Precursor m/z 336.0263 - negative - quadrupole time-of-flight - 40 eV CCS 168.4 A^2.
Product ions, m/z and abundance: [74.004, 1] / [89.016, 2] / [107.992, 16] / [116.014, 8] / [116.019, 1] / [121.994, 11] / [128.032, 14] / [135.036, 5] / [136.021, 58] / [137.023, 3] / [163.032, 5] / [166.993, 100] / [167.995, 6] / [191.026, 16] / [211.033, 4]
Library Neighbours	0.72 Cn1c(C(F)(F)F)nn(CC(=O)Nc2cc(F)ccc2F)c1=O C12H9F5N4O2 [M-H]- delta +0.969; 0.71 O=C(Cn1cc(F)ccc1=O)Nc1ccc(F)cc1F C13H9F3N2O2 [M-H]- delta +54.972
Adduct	[M-H]-
Candidate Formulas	C14H9F2N3O3S (+0.9 ppm), C10H16N3O4PS2 (+4.7 ppm), C16H10ClF2NO3 (+5.5 ppm), C11H10ClF6NO2 (+9.3 ppm); 105 CHNOPSFCl formulas within 10 ppm
Formula	C14H9F2N3O3S
Smiles	s1cccc1-c1noc(=O)n1CC(=O)Nc1ccc(F)cc1F
